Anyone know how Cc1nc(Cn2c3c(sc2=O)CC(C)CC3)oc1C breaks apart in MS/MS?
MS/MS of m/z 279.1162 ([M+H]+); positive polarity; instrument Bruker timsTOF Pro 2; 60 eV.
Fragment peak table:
68.050 12 C4H6N+
69.034 24
82.065 6 C5H8N+
110.060 100 C6H8NO+
112.022 16 C5H6NS+
128.017 8 C5H6NOS+
154.069 7 C8H12NS+
